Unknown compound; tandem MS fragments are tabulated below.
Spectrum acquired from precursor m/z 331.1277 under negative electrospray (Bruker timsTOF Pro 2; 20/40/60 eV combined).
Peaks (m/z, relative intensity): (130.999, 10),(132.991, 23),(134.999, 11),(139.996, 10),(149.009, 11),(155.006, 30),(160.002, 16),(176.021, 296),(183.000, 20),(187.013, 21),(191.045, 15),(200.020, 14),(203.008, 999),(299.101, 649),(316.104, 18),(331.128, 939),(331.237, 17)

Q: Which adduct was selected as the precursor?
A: [M-H]-
Q: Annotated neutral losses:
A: CH4O (methanol) to 299.101
Q: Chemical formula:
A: C15H19F3N2O3
Q: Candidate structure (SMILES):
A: COc1cc(C(F)(F)F)ncc1NC(=O)CCC1CCCOC1
